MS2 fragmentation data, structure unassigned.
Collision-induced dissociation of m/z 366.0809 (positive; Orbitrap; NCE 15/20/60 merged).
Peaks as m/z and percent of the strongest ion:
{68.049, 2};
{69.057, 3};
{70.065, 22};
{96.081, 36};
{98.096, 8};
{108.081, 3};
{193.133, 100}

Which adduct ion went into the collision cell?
[M+H]+
Which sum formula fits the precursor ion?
C16H21BrN3O2+
Neutral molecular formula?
C16H20BrN3O2
How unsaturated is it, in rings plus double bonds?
8
Which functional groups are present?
lactam, tertiary amine, pyridine, pyrrolidine, aryl bromide
Give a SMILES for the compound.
O=C1C(N2CCC(Oc3ccncc3Br)C2)CCN1C1CC1
